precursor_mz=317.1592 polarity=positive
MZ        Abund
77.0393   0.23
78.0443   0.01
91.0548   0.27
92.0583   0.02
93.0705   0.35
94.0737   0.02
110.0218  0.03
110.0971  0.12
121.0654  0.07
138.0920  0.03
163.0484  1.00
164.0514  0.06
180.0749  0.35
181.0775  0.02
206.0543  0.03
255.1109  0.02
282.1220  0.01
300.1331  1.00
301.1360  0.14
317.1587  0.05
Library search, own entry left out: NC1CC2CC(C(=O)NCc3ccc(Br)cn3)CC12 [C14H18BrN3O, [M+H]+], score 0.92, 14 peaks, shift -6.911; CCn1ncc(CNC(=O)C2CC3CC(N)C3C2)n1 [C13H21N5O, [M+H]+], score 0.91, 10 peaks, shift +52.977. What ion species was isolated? [M+H]+. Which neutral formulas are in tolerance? C14H19F3N4O (+2.6 ppm), C14H27F3S2 (+4.1 ppm), C19H24O2S (+7.0 ppm); 37 CHNOPSFCl formulas within 10 ppm. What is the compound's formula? C14H19F3N4O. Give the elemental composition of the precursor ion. C14H20F3N4O+. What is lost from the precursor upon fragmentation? H3N (ammonia) to 300.1331. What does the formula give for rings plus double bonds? 6. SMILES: Cn1nc(CNC(=O)C2CC3CC(N)C3C2)cc1C(F)(F)F. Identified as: 6-amino-N-{[1-methyl-5-(trifluoromethyl)-1H-pyrazol-3-yl]methyl}bicyclo[3.2.0]heptane-3-carboxamide. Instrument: Bruker timsTOF Pro 2. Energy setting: 20/40/60 eV combined.
